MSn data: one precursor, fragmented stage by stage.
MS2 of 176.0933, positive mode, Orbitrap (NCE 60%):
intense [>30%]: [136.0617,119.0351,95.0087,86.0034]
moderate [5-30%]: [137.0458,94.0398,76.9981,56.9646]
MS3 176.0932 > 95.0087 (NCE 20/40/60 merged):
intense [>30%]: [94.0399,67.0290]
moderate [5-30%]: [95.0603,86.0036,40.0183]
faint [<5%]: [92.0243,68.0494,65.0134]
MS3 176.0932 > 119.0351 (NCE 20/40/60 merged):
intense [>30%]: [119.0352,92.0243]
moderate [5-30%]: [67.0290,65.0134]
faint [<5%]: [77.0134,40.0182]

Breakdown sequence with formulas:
C8H10N5+ -(C3H7N)-> C5H3N4+
Adduct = [M+H]+
Formula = C8H9N5
Class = Organoheterocyclic compounds > Imidazopyrimidines > Purines and purine derivatives
Smiles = C(=CC)n1cnc2c(N)ncnc21
Name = (Z)-9-Propenyladenine
